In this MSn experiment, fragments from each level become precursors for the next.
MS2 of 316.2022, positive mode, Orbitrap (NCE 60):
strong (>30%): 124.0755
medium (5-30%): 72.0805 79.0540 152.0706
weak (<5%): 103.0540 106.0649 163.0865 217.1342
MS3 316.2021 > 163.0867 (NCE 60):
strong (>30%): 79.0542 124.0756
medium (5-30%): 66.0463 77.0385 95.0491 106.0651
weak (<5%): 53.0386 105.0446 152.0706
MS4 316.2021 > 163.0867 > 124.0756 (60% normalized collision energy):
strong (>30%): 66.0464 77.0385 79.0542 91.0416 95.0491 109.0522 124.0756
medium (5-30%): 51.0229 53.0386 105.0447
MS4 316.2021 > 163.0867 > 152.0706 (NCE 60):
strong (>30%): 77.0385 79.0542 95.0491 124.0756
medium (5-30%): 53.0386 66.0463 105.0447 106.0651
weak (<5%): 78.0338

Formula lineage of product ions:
C18H26N3O2+ -(C9H15NO)-> C9H11N2O+ -(C2HN)-> C7H10NO+
1. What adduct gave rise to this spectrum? [M+H]+
2. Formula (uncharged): C18H25N3O2
3. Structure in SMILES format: C1CC(C(=O)N2CCCC2)CCN1C(=O)c1cc(CC)ccn1
